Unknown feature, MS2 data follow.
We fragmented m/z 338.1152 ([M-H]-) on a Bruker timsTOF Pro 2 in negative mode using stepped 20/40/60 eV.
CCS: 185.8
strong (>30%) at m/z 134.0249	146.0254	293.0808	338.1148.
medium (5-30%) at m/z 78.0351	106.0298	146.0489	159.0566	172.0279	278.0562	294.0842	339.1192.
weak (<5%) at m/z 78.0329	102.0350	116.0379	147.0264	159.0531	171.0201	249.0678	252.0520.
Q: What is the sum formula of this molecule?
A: C18H17N3O4
Q: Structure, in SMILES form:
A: Cc1noc(-c2ccccc2C(=O)Nc2ccc(OCCO)cc2)n1
